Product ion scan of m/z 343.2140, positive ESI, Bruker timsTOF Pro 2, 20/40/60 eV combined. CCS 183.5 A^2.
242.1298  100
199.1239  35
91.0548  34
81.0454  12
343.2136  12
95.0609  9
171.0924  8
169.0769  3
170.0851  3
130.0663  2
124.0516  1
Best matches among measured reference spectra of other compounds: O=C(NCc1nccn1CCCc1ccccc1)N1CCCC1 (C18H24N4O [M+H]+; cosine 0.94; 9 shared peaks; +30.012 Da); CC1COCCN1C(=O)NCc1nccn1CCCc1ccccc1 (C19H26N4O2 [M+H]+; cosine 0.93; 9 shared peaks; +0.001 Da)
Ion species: [M+H]+
Monoisotopic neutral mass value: 342.2056
Formulas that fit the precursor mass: C11H28ClFN8O (+2.5 ppm), C19H26N4O2 (+3.4 ppm), C16H30ClF3N2 (+5.1 ppm); 32 CHNOPSFCl formulas within 10 ppm
Assigned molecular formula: C19H26N4O2
How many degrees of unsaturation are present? 9
Suggested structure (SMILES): CC1CN(C(=O)NCc2nccn2CCCc2ccccc2)CCO1
